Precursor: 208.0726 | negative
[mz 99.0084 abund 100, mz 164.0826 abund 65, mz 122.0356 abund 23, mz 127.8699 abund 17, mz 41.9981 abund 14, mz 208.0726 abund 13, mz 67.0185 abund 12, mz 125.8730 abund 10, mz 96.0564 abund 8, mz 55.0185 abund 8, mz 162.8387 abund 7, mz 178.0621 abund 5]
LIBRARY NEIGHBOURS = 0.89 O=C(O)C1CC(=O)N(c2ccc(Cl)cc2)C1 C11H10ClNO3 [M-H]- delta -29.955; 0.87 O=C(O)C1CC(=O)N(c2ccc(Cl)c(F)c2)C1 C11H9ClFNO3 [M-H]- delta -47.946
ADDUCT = [M-H]-
FORMULA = C9H11N3O3
PRECURSOR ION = C9H10N3O3-
DIAGNOSTIC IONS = 41.9981 = cyanate
SMILES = C1C(C(=O)O)CC(=O)N1c1ccn(C)n1
INSTRUMENT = Orbitrap ID-X
COLLISION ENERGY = NCE 30
